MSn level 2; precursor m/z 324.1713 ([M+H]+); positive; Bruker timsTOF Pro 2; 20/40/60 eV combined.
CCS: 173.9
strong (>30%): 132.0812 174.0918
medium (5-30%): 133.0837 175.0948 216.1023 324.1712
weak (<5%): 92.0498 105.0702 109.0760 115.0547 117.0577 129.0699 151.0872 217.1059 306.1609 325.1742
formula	C19H21N3O2
groups	amide; benzene ring; pyridine
smiles	CC(=O)N1CCc2ccccc2C1CC(=O)NCc1ccccn1
